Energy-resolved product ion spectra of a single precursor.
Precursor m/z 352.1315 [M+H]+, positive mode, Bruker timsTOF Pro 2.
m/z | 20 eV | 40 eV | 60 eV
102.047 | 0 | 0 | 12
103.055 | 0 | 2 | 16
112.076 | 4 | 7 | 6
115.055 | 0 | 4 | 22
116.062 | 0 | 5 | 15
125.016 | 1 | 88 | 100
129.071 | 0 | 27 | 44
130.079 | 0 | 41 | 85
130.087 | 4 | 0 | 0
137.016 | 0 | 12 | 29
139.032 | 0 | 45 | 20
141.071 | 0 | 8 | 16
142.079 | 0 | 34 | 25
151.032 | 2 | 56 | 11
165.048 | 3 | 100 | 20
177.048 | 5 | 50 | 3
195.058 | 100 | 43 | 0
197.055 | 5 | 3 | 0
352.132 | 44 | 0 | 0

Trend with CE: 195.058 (C11H12ClO+) dominant early, 125.016 (C7H6Cl+) dominant late.
1. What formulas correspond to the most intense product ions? 195.058 C11H12ClO+; 177.048 C11H10Cl+; 165.048 C10H10Cl+; 151.032 C9H8Cl+; 142.079 C11H10+; 141.071 C11H9+; 139.032 C8H8Cl+; 137.016 C8H6Cl+
2. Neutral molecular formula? C18H22ClNO4
3. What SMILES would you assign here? O=C(O)C1CCN(C(=O)C2(c3cccc(Cl)c3)CCOCC2)CC1
4. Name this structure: 1-[4-(3-chlorophenyl)oxane-4-carbonyl]piperidine-4-carboxylic acid
